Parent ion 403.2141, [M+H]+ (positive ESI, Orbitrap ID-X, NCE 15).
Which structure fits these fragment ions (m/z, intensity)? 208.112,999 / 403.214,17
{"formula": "C24H26N4O2", "precursor_ion": "C24H27N4O2+", "groups": "amide; benzene ring; pyridine; pyrazole", "smiles": "CCN(C(=O)c1cc2n(n1)CCCO2)C(c1cccnc1)c1ccc2c(c1)CCC2"}
